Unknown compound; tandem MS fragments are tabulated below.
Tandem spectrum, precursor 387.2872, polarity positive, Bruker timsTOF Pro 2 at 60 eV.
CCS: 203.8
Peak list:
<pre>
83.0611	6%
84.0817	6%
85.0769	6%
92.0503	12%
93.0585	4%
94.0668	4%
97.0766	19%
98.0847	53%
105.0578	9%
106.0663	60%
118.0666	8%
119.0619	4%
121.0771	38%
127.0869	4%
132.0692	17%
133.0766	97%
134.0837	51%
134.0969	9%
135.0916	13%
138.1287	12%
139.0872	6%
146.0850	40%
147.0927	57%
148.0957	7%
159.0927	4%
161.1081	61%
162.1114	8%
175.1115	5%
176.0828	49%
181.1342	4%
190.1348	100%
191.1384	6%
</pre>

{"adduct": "[M+H]+", "formula": "C21H34N6O", "smiles": "CN1CCN(c2ccc(CNC(=O)NC3CCN(CC4CC4)CC3)cn2)CC1"}
